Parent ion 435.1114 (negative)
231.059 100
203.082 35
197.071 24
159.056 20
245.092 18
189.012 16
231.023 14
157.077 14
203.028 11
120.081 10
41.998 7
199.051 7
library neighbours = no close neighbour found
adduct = [M-H]-
formula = C22H20N4O4S
fragments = 245.092 C13H13N2O3-; 231.023 C11H7N2O2S-; 189.012 C9H5N2OS-
diagnostic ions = 41.998 = cyanate
smiles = c1ccc2[nH]c(SCCC(=O)NC(Cc3c[nH]c4ccccc34)C(=O)O)nc(=O)c2c1
name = rac-(2S)-3-(1H-indol-3-yl)-2-[3-[(4-oxo-3H-quinazolin-2-yl)sulfanyl]propanoylamino]propanoic acid
instrument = Orbitrap ID-X
collision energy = NCE 30%
